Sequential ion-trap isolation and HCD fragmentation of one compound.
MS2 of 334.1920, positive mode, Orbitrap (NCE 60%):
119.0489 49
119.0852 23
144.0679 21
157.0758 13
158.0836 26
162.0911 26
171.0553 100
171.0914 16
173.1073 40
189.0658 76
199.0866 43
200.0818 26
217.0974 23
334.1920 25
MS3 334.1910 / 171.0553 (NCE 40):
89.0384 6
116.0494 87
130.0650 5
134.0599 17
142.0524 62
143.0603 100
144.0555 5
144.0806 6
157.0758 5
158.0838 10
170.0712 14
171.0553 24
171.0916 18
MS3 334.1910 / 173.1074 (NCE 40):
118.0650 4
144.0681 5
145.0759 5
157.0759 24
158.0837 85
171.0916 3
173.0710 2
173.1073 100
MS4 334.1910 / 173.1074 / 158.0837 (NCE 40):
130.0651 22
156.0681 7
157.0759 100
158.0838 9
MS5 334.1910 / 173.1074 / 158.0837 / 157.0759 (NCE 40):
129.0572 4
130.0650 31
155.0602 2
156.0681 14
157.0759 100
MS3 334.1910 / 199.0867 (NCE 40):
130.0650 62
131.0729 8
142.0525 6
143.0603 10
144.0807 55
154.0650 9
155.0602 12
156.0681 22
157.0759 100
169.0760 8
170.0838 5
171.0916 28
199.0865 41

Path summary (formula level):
C21H24N3O+, minus C11H17N gives C10H7N2O+
C21H24N3O+, minus C10H11NO gives C11H13N2+, minus CH3 gives C10H10N2+, minus H gives C10H9N2+
C21H24N3O+, minus C9H13N gives C12H11N2O+
ADDUCT	[M+H]+
FORMULA	C21H23N3O
SMILES	CCn1cc(-c2ccncc2)cc1C(=O)NCc1cc(C)ccc1C
NAME	N-[(2,5-DIMETHYLPHENYL)METHYL]-1-ETHYL-4-(PYRIDIN-4-YL)-1H-PYRROLE-2-CARBOXAMIDE
